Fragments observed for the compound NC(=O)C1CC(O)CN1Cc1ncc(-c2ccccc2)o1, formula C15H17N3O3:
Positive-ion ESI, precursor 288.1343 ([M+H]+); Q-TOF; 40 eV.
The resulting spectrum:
strong (>30%): 103.0552
medium (5-30%): 86.0613 [C4H8NO+] 105.0343 143.0822 [C6H11N2O2+] 158.0607 [C10H8NO+]
weak (<5%): 77.0397 [C6H5+]
CCS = 169.1
